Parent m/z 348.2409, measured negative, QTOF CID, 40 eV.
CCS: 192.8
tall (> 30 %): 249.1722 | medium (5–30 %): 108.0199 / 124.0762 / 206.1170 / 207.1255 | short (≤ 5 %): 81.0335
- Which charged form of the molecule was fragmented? [M-H]-
- Proposed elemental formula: C18H31N5O2
- Deduce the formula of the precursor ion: C18H30N5O2-
- Label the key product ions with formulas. 249.1722 C13H21N4O-; 207.1255 C10H15N4O-; 206.1170 C12H16NO2-; 124.0762 C7H10NO-; 108.0199 C4H2N3O-
- Structure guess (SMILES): CC(C)CNC(=O)N1CCCC(CC(=O)Nc2cnn(C(C)C)c2)C1
- Annotated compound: N-(2-methylpropyl)-3-({[1-(propan-2-yl)-1H-pyrazol-4-yl]carbamoyl}methyl)piperidine-1-carboxamide
